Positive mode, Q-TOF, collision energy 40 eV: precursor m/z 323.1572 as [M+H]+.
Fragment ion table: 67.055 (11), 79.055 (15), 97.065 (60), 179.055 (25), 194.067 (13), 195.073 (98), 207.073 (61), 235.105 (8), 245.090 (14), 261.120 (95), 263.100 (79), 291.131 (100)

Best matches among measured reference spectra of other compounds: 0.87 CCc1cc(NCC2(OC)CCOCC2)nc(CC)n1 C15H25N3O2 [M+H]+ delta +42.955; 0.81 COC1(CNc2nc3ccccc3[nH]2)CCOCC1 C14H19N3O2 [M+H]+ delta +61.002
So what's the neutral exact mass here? 322.1493
Chemical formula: C17H20F2N2O2
From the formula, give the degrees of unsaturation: 8
Give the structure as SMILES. COC1(CNc2cc(C)nc3c(F)c(F)ccc23)CCOCC1
